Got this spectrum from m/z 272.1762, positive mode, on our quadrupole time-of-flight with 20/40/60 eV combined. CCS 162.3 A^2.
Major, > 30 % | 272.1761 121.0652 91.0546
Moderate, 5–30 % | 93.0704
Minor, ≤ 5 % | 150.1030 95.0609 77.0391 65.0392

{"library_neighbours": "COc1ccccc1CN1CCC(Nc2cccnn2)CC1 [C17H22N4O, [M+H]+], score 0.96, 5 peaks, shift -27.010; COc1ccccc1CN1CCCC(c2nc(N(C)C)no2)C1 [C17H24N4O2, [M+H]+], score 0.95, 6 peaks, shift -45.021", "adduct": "[M+H]+", "formula": "C16H21N3O", "fragments": "121.0652 C8H9O+, 93.0704 C7H9+, 91.0546 C7H7+", "diagnostic_ions": "91.0546 = benzyl/tropylium, 77.0391 = phenyl", "smiles": "COc1ccccc1CN1CCC(c2ccn[nH]2)CC1"}
